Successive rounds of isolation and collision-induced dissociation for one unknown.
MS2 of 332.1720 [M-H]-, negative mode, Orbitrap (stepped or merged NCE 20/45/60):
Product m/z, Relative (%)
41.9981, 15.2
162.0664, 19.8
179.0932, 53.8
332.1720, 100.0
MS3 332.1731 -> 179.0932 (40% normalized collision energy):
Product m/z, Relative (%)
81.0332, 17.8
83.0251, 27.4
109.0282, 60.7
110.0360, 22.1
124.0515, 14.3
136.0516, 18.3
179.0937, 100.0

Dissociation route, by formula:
C16H22N5O3- -(C8H11NO2)-> C8H11N4O-
formula	C16H23N5O3
smiles	O=C(CN1CCCCCC1=O)NC1CCN(c2ncc[nH]c2=O)C1
